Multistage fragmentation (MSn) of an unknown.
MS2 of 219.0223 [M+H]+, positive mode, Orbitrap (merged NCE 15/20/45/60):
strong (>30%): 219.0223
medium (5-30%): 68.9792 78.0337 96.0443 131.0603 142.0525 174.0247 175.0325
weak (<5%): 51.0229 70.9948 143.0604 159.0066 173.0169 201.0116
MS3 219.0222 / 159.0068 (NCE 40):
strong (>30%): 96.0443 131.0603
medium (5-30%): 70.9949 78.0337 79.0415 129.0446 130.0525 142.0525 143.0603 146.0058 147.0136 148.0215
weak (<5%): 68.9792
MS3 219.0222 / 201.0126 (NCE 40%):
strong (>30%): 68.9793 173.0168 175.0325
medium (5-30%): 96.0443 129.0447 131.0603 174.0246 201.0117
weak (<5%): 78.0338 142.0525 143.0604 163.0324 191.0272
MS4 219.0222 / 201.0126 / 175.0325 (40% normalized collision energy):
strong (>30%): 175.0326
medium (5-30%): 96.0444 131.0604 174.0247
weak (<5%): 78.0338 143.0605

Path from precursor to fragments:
C10H7N2O2S+, minus H2O gives C10H5N2OS+
{"formula": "C10H6N2O2S", "smiles": "O=C(O)c1cc2c(nc3ccccn32)s1"}
